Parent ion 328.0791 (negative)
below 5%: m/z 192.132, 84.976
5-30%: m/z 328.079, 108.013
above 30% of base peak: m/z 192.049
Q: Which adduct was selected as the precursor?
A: [M-H]-
Q: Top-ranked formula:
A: C13H19N3O3S2
Q: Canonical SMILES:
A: c1c(C)cccc1NC(=O)C1CSCN1S(=O)(=O)N(C)C
Q: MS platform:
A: Bruker timsTOF Pro 2
Q: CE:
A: 20 eV
Q: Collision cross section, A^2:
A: 174.6
